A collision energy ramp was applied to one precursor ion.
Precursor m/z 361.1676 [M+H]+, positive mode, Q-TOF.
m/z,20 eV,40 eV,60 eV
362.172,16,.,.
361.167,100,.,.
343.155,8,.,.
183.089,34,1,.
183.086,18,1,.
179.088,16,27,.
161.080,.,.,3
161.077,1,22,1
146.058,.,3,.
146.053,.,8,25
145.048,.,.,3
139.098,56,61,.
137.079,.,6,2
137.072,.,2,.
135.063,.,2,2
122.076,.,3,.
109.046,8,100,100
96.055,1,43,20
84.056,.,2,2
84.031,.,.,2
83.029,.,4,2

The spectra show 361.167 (C18H22FN4O3+) as the strongest signal at low energy, with 109.046 (C7H6F+) taking its place at high energy.
Fragments	183.086 C7H11N4O2+; 179.088 C11H12FO+; 161.077 C11H10F+; 146.053 C10H7F+; 139.098 C6H11N4+; 109.046 C7H6F+; 96.055 C4H6N3+
Formula	C18H21FN4O3
Smiles	Cc1nnc2n1CC(C(=O)O)N(C(=O)CC(C)Cc1cccc(F)c1)C2
